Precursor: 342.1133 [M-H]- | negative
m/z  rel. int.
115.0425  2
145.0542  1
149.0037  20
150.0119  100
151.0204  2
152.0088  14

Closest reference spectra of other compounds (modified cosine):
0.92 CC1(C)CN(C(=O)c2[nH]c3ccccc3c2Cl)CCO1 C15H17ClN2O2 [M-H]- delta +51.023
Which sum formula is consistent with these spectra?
C17H18ClN5O
Formula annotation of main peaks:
150.0119 C8H5ClN-, 149.0037 C8H4ClN-
Substructure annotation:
amide, benzene ring, indole, piperidine, aryl chloride
What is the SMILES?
Cn1cnnc1C1CCN(C(=O)c2[nH]c3ccccc3c2Cl)CC1
Instrument:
Bruker timsTOF Pro 2
Collision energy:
60 eV
CCS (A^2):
181.0
